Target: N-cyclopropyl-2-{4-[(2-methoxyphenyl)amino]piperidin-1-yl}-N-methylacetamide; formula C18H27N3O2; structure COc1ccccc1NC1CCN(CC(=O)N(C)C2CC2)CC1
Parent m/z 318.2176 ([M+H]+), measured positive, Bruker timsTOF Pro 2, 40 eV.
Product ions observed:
large (30-100%)	84.0816 [C5H10N+]	96.0813 [C6H10N+]	176.1077 [C11H14NO+]
medium (5-30%)	124.0764 [C7H10NO+]	161.0836 [C10H11NO+]
small (0-5%)	72.0818 [C4H10N+]	82.0661 [C5H8N+]	98.0969 [C6H12N+]	141.1027 [C7H13N2O+]	144.0811 [C10H10N+]	195.1494 [C11H19N2O+]
